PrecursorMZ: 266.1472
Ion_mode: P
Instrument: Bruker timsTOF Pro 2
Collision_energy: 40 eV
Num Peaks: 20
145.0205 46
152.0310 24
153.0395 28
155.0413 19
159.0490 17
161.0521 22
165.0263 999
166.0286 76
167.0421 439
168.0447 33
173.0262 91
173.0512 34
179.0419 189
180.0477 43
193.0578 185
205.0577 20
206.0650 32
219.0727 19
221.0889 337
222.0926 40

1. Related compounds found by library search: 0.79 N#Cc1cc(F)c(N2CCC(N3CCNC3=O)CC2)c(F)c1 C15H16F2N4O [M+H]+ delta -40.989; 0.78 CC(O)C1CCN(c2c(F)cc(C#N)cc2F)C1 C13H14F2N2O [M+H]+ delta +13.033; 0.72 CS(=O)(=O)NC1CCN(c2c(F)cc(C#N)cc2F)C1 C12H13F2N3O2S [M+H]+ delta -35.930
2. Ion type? [M+H]+
3. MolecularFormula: C14H17F2N3
4. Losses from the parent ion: C2H7N (dimethylamine or ethylamine) to 221.0889
5. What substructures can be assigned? tertiary amine, aniline nitrogen, nitrile, benzene ring, piperidine, aryl fluoride
6. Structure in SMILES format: CN(C)C1CCN(c2c(F)cc(C#N)cc2F)CC1
7. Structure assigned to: 4-[4-(dimethylamino)piperidin-1-yl]-3,5-difluorobenzonitrile
